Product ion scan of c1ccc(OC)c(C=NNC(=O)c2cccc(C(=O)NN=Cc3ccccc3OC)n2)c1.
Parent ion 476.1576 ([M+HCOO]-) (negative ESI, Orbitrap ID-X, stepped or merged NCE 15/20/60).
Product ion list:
41.9981 (10), 117.0453 (84), 118.0293 (19), 121.0402 (4), 195.0557 (6), 222.0665 (6), 398.1254 (4), 430.1520 (100)
